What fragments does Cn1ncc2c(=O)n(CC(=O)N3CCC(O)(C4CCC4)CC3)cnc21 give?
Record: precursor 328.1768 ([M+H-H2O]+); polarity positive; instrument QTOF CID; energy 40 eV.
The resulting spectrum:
133.052; 298 <C6H5N4+>
138.129; 36 <C9H16N+>
163.062; 1000 <C7H7N4O+>
191.057; 74 <C8H7N4O2+>
Collision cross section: 184.3
